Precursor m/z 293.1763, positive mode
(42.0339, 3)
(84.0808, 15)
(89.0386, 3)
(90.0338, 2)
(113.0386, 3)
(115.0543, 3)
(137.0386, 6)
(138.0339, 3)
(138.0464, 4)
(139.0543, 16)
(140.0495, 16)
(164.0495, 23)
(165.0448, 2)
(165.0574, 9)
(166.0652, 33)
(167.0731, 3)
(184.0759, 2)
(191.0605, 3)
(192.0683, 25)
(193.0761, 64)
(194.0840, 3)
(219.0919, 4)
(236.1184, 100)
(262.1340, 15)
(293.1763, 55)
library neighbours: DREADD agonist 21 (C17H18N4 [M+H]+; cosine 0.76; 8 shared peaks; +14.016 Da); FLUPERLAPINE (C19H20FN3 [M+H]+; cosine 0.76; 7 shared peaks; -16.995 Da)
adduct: [M+H]+
formula: C18H20N4
precursor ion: C18H21N4+
groups: tertiary amine; aniline nitrogen; benzene ring; piperazine
smiles: CN1CCN(C2=Nc3ccccc3Nc3ccccc32)CC1
name: Deschloroclozapine
instrument: Orbitrap ID-X, MSn scans merged into one pseudo-MS2
collision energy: NCE 20/30/40/45/60 merged
